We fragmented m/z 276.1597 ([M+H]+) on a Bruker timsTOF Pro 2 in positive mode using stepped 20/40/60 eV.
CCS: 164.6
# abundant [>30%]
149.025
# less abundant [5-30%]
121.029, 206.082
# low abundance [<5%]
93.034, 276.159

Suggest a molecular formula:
C16H21NO3
Determine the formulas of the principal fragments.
206.082 C11H12NO3+; 149.025 C8H5O3+; 121.029 C7H5O2+
Annotation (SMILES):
CC(C)C(C)N(C(=O)c1cccc(C(=O)O)c1)C1CC1
